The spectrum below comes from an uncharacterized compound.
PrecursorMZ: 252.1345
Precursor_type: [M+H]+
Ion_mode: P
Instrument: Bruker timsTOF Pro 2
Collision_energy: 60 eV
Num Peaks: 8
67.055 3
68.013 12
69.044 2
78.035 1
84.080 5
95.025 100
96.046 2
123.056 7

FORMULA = C12H17N3O3
RDBE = 6
GROUPS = carboxylic acid; amide; pyrazole
SMILES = CCn1cc(C(=O)NC2(C(=O)O)CCCC2)cn1
NAME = 1-(1-ethyl-1H-pyrazole-4-amido)cyclopentane-1-carboxylic acid
